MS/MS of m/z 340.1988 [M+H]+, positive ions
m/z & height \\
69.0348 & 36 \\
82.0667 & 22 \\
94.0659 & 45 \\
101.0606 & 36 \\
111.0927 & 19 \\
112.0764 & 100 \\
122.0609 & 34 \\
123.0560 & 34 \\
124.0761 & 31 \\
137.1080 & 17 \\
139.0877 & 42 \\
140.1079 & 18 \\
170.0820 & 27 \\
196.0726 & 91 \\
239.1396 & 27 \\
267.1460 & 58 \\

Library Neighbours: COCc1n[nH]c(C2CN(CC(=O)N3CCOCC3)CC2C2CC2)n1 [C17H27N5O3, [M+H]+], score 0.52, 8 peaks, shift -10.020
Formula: C15H25N5O4
Fragments: 267.1460 C12H19N4O3+, 196.0726 C8H10N3O3+, 139.0877 C7H11N2O+, 123.0560 C6H7N2O+, 112.0764 C6H10NO+, 101.0606 C5H9O2+, 94.0659 C6H8N+, 69.0348 C4H5O+
Groups: amide; methoxy
Smiles: CCNC(=O)C(NC(=O)c1cn(C2COCC2OC)nn1)C(C)C
Instrument: Bruker timsTOF Pro 2
Collision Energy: 40 eV
Ccs: 186.4
